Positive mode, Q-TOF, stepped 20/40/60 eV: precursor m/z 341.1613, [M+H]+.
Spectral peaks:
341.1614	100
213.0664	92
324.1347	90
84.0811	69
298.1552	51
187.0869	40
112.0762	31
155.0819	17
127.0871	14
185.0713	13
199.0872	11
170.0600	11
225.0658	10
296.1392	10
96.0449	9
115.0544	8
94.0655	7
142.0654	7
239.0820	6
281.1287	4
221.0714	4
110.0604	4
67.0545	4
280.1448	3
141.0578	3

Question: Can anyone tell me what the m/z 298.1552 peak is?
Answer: C17H20N3O2+
Question: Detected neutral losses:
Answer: H3N (ammonia) to 324.1347; CHNO (isocyanic acid) to 298.1552
Question: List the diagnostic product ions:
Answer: 84.0811 = tetrahydropyridinium (piperidine type)
Question: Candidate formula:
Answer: C18H20N4O3
Question: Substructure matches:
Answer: amide, urea, benzene ring, pyridine, piperidine
Question: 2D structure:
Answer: NC(=O)N1CCCC(C(=O)Nc2cccc(Oc3ccncc3)c2)C1
